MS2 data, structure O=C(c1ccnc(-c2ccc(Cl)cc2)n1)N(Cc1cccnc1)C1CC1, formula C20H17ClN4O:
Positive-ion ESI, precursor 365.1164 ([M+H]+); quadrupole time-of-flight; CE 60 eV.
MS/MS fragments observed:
65.039 9
92.050 100
93.058 32
106.066 7
119.061 8
138.011 24
162.011 17
189.022 27
Ion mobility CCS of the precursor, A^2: 193.9
